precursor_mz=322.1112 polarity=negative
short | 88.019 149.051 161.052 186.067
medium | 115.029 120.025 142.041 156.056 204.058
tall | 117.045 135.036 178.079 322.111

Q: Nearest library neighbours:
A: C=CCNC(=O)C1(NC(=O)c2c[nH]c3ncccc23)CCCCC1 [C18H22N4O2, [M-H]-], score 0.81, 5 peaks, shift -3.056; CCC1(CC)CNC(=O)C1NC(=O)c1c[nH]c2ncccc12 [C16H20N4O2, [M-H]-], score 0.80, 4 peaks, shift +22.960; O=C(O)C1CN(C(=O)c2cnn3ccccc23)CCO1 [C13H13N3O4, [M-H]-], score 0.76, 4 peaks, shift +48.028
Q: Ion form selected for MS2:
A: [M-H]-
Q: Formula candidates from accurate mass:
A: C17H14FN5O (+0.7 ppm), C11H21F4NO3S (+2.0 ppm), C12H14F5N5 (+4.8 ppm), C16H18FNO5 (+4.9 ppm); 45 CHNOPSFCl formulas within 10 ppm
Q: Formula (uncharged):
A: C17H14FN5O
Q: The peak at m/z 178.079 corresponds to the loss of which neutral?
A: C8H4N2O
Q: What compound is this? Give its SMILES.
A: N#Cc1c(F)cccc1NCCNC(=O)c1c[nH]c2ncccc12
Q: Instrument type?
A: Bruker timsTOF Pro 2
Q: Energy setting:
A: 20/40/60 eV combined
Q: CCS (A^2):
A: 176.8
